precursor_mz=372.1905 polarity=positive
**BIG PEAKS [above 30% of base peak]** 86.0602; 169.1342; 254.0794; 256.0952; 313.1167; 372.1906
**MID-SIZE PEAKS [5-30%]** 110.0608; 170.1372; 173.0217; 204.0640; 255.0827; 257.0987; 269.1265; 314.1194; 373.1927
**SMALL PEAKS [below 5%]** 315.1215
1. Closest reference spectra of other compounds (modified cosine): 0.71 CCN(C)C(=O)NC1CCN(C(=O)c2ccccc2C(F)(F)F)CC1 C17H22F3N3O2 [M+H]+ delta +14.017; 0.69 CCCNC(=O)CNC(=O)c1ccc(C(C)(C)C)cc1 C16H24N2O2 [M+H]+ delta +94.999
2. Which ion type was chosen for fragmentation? [M+H]+
3. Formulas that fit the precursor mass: C16H29F3NO3P (-1.3 ppm), C18H24F3N3O2 (+3.1 ppm), C14H31FN3O3PS (+6.6 ppm), C15H33NO5S2 (+8.6 ppm); 60 CHNOPSFCl formulas within 10 ppm
4. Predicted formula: C18H24F3N3O2
5. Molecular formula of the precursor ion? C18H25F3N3O2+
6. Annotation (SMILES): CCN(C)C(=O)N1CCC(N(C)C(=O)c2ccc(C(F)(F)F)cc2)CC1
7. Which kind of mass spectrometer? Bruker timsTOF Pro 2
8. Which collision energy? 20 eV
9. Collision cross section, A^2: 187.8
